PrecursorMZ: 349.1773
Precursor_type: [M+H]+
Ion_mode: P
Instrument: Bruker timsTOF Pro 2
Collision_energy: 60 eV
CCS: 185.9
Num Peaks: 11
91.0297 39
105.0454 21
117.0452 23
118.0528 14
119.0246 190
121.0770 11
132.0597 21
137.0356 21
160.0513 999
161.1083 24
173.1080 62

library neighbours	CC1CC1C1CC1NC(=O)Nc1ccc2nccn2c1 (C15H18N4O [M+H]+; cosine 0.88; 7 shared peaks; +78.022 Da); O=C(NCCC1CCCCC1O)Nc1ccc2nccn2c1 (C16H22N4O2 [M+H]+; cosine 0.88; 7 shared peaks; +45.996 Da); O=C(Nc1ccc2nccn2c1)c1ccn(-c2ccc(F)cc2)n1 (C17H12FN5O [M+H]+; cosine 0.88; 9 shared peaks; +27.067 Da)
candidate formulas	C19H20N6O (+0.5 ppm), C10H26ClFN6O4 (+3.5 ppm), C18H27F3OS (-9.9 ppm); 54 CHNOPSFCl formulas within 10 ppm
formula	C19H20N6O
fragments	173.1080 C11H13N2+; 160.0513 C8H6N3O+; 91.0297 C5H3N2+
smiles	O=C(Nc1ccc2nccn2c1)N1Cc2cccnc2N2CCCC2C1
